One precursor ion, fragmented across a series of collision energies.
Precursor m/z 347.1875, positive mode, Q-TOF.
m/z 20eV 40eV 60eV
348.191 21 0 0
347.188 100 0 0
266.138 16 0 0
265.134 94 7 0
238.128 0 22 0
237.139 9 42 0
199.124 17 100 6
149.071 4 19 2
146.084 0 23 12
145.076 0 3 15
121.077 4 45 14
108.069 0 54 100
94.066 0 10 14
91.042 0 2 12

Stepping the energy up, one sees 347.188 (C21H23N4O+) lose its lead to 108.069 (C6H8N2+).
ADDUCT: [M+H]+
FRAGMENTS: 265.134 C17H17N2O+; 237.139 C16H17N2+; 199.124 C13H15N2+; 149.071 C8H9N2O+; 146.084 C9H10N2+; 145.076 C9H9N2+; 121.077 C7H9N2+; 108.069 C6H8N2+
FORMULA: C21H22N4O
SMILES: Cn1cc(C2CC2C(=O)Nc2cc(CCc3ccccc3)ccn2)cn1
